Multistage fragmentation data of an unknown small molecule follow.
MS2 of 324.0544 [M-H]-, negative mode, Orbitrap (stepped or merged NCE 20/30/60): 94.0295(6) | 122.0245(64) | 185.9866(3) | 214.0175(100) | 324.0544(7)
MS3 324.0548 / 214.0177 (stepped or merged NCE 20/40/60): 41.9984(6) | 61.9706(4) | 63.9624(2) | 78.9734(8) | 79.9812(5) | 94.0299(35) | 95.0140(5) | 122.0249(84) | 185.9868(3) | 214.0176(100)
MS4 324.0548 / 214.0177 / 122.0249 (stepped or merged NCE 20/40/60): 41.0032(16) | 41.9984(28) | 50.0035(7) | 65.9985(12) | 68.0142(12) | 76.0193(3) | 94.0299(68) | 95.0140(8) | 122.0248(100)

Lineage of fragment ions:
C14H14NO6S-, minus C6H6O2 gives C8H8NO4S-
1. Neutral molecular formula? C14H15NO6S
2. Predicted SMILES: O=C(O)C1C=CC(NS(=O)(=O)c2ccc3c(c2)OCCO3)C1
